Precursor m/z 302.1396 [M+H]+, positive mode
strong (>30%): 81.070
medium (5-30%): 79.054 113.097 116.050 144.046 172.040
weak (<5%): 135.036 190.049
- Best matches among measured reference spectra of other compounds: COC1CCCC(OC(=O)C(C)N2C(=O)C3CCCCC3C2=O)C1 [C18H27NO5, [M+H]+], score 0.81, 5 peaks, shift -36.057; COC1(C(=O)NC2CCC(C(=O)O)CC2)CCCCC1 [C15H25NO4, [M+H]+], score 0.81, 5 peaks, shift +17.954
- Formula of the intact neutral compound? C17H19NO4
- Annotation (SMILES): c1oc(-c2ccccc2)nc1C(=O)OC1CCCCC1OC
- Which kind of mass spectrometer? Bruker timsTOF Pro 2
- CE: 40 eV
- CCS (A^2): 163.5
